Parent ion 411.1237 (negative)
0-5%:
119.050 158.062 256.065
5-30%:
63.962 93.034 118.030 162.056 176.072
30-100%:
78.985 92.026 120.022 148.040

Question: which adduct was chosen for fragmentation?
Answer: [M+HCOO]-
Question: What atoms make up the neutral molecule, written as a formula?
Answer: C17H22N2O5S
Question: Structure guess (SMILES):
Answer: c1(COc2ccc(C(=O)NCCCS(C)(=O)=O)cc2)c(C)noc1C
Question: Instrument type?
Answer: Bruker timsTOF Pro 2
Question: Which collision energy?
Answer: 60 eV
Question: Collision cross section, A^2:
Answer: 202.8
